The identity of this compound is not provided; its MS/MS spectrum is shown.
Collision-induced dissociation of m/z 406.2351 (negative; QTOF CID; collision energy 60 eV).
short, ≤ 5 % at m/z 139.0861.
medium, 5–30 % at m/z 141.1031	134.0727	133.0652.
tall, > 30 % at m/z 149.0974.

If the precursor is [M+HCOO]-, then M = 406.2351 - 44.9982 = 361.2369 Da.
Taking C20H31N3O3 from the 20 candidates at 10 ppm (+1.0 ppm error, RDBE 7).
So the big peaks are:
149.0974 C10H13O-, loss of C11H19N3O4
141.1031 C7H13N2O-, loss of C14H19NO4
134.0727 C7H8N3-, loss of C14H24O5
133.0652 C9H9O-, loss of C12H23N3O4
So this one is N-[2-(3-tert-butylphenoxy)ethyl]-3-acetamidopiperidine-1-carboxamide, C20H31N3O3, with SMILES CC(=O)NC1CCCN(C(=O)NCCOc2cccc(C(C)(C)C)c2)C1.
